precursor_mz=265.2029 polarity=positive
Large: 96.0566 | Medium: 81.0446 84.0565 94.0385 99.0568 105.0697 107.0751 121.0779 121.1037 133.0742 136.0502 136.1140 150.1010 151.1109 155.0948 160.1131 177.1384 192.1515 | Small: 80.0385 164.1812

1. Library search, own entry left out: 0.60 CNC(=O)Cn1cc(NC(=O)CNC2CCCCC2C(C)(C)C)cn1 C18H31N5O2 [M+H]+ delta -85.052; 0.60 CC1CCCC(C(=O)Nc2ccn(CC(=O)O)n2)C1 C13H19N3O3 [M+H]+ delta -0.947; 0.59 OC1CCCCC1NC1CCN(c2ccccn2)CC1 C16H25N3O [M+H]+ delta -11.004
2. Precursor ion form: [M+H]+
3. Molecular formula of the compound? C14H24N4O
4. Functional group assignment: amide, pyrazole
5. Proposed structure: CNC(=O)Cn1cc(NC2CC(C)(C)CC2C)cn1
6. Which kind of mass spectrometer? Bruker timsTOF Pro 2
7. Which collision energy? 40 eV
8. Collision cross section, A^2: 170.8
